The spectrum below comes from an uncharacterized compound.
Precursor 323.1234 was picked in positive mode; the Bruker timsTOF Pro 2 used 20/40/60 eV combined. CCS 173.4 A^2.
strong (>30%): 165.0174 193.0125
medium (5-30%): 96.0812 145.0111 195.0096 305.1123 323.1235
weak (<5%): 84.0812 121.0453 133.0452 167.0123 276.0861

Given [M+H]+, one obtains M = 323.1234 - 1.0073 = 322.1161 Da.
Of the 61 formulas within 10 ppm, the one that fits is C16H19FN2O2S (+3.1 ppm, RDBE 8).
Taking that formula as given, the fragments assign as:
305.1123 C16H18FN2OS+, loss of water (H2O)
276.0861 C15H15FNOS+, loss of CH5NO
193.0125 C10H6FOS+, loss of C6H14N2O
165.0174 C9H6FS+, loss of C7H14N2O2
145.0111 C9H5S+, loss of C7H15FN2O2
96.0812 C6H10N+, loss of C10H10FNO2S
Fragment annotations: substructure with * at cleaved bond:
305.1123 *C1(CN)CCN(C(=O)c2sc3cc(F)ccc3c2C)CC1
276.0861 *C1(*)CCN(C(=O)c2sc3cc(F)ccc3c2C)CC1
193.0125 *C(=O)c1sc2cc(F)ccc2c1C
165.0174 *c1sc2cc(F)ccc2c1C
The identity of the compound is Cc1c(C(=O)N2CCC(O)(CN)CC2)sc2cc(F)ccc12, formula C16H19FN2O2S.
